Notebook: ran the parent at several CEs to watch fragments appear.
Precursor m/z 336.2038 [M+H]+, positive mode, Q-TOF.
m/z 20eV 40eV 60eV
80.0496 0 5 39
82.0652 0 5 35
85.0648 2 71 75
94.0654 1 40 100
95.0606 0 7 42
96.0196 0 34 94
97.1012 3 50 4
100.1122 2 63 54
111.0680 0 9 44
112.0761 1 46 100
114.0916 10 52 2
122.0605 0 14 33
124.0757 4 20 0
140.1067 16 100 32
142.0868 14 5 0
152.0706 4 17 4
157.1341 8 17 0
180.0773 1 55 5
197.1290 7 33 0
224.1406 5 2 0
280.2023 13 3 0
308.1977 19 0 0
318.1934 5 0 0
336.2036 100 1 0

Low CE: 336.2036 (C16H26N5O3+) most intense. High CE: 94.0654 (C6H8N+) most intense.
FRAGMENTS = 180.0773 C8H10N3O2+; 157.1341 C8H17N2O+; 152.0706 C8H10NO2+; 140.1067 C8H14NO+; 124.0757 C7H10NO+; 122.0605 C7H8NO+; 114.0916 C6H12NO+; 112.0761 C6H10NO+
FORMULA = C16H25N5O3
SMILES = C1COCCC1n1cc(C(=O)NC2C(=O)NCC2(CC)CC)nn1
